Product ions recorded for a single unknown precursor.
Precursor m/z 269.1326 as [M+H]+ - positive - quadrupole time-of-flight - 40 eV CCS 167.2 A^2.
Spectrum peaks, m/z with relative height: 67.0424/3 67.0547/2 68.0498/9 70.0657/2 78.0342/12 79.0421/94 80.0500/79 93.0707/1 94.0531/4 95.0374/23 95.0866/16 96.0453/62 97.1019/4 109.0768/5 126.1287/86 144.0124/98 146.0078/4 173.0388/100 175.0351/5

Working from [M+H]+: M = 269.1326 - 1.0073 = 268.1253 Da.
Searched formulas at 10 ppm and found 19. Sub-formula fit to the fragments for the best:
C11H14F2N6 +1.9 ppm, 84%
C8H15F3N6O -2.3 ppm, 64%
C13H20N2O2S +2.9 ppm, 99%
C8H21ClN6S +6.1 ppm, 53%
C10H18F2N2O4 +6.9 ppm, 52%
For C13H20N2O2S, m/z 126.1287 corresponds to C8H16N+; C11H14F2N6 offers no such fragment.
Best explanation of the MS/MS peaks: C13H20N2O2S (+2.9 ppm, RDBE 5).
Identify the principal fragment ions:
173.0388 C6H9N2O2S+, loss of C7H12
144.0124 C5H6NO2S+, loss of C8H15N
126.1287 C8H16N+, loss of C5H5NO2S
80.0500 C5H6N+, loss of C8H15NO2S
79.0421 C5H5N+, loss of C8H16NO2S
Everything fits CC1CCC(N(C)S(=O)(=O)c2cccnc2)CC1, a C13H20N2O2S molecule.
